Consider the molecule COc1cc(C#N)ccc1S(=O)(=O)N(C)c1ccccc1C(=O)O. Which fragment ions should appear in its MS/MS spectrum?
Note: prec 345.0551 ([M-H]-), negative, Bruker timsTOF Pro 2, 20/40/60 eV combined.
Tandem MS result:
**Dominant, above 30% of base peak** 205.0774 203.0620 106.0665
**Intermediate, 5-30%** 345.0552 269.0393 237.1034 222.0796 221.0728 194.9996 190.0540 178.0661 133.0168
Collision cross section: 169.8
